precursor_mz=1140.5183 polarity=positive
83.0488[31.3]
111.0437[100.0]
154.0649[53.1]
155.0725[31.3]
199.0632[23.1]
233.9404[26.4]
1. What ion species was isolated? [M+H]+
2. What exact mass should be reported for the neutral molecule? 1139.5120
3. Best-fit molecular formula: C20H14I6N2O6
4. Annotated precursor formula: C20H15I6N2O6+
5. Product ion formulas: 111.0437 C6H7O2+, 83.0488 C5H7O+
6. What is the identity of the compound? Iodipamide
7. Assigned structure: c1(I)cc(I)c(C(=O)O)c(I)c1NC(=O)CCCCC(=O)Nc1c(I)cc(I)c(C(=O)O)c1I
8. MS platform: Orbitrap ID-X
9. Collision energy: merged NCE 15/20/60
